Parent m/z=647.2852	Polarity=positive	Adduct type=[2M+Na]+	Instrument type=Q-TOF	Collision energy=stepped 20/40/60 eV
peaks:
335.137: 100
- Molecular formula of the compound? C18H20N2O3
- Fragment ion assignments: 335.137 C18H20N2NaO3+
- Best-matching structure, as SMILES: Cc1cccc2c1OCCC2NC(=O)c1coc(CC2CC2)n1
